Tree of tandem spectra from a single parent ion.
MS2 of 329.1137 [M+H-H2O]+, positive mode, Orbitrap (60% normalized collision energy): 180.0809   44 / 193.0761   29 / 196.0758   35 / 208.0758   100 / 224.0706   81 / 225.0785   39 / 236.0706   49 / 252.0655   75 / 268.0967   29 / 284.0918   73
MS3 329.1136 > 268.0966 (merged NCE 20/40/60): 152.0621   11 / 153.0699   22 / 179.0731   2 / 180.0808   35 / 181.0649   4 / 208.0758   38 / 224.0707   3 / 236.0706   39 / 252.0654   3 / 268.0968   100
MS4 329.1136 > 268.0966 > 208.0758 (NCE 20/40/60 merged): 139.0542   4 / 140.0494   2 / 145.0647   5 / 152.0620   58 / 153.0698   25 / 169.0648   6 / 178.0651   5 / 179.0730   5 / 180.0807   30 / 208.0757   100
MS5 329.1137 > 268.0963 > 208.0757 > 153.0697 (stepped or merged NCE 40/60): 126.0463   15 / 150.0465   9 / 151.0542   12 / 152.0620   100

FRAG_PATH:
C17H17N2O5+ -(CH3NO2)-> C16H14NO3+ -(C2H4O2)-> C14H10NO+ -(C2HNO)-> C12H9+
FORMULA: C17H18N2O6
NAME: nifedipine
SMILES: COC(=O)C1=C(C)NC(C)=C(C(=O)OC)C1c1ccccc1[N+](=O)[O-]
